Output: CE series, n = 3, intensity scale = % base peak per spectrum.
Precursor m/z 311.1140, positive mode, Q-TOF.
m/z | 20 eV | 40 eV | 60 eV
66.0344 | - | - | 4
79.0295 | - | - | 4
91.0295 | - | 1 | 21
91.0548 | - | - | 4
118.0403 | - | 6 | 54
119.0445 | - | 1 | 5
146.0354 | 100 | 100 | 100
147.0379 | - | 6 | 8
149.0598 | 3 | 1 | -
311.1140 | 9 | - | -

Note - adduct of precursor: [M+H]+. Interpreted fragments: 146.0354 C7H4N3O+, 118.0403 C6H4N3+. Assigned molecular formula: C16H14N4O3. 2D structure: O=C(NCCc1ccc2c(c1)OCO2)c1cnn2cccnc12.
